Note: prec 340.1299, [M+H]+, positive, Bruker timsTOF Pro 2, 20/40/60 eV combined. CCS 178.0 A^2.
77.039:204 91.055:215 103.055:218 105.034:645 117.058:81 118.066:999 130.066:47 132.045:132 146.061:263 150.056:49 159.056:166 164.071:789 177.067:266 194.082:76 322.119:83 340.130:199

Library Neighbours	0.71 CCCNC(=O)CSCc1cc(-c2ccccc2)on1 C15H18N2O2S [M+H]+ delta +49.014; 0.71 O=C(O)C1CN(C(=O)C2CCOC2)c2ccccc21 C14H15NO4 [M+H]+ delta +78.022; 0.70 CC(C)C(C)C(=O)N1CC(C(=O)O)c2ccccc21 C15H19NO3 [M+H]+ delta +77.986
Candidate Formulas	C11H23ClN5O3P (-0.2 ppm), C10H19ClFN7O3 (+1.3 ppm), C18H17N3O4 (+2.1 ppm), C13H17F4N3O3 (+6.0 ppm), C9H16F3N9S (+7.3 ppm); 60 CHNOPSFCl formulas within 10 ppm
Formula	C18H17N3O4
Rdbe	12
Groups	ester, alcohol, aniline nitrogen, benzene ring
Smiles	c1cccc(-c2nnc(COC(=O)c3ccccc3NCCO)o2)c1
